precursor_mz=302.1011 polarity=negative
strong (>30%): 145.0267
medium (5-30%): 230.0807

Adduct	[M-H]-
Neutral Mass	303.1082
Candidate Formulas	C14H16F3NO3 (+0.5 ppm), C20H17NS (+0.7 ppm), C9H14FN7O4 (-2.5 ppm), C11H23ClFNO3S (+4.1 ppm), C9H19F2N3O4S (+6.4 ppm); 40 CHNOPSFCl formulas within 10 ppm
Formula	C14H16F3NO3
Fragments	230.0807 C11H11F3NO-; 145.0267 C7H4F3-
Smiles	CC(C)N(CCC(=O)O)C(=O)c1ccc(C(F)(F)F)cc1
Name	3-[N-(propan-2-yl)-1-[4-(trifluoromethyl)phenyl]formamido]propanoic acid
Instrument	Bruker timsTOF Pro 2
Collision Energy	40 eV
Ccs	169.7
